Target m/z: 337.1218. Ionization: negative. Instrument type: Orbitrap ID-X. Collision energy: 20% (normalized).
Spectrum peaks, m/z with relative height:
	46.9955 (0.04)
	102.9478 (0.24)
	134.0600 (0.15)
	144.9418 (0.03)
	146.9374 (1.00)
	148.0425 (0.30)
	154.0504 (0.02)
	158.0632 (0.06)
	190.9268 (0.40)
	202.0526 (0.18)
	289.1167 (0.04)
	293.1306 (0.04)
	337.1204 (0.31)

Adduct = [M-H]-
Candidate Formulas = C13H20F2N2O6 (+0.4 ppm), C14H24F2N2OS2 (-2.2 ppm), C7H21F3N8S2 (+2.4 ppm), C16H22N2O4S (-2.8 ppm), C16H19F5O2 (-4.3 ppm); 35 CHNOPSFCl formulas within 5 ppm
Formula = C16H22N2O4S
